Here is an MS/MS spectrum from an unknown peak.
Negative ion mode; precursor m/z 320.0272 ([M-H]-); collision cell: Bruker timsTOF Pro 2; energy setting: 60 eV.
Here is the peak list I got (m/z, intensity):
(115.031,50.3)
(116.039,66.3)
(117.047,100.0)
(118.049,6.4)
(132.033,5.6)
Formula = C14H12ClN3O2S
Groups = aniline nitrogen; sulfonamide; benzene ring; pyridine; aryl chloride
Smiles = Cc1cc(Cl)ccc1NS(=O)(=O)c1c[nH]c2ncccc12
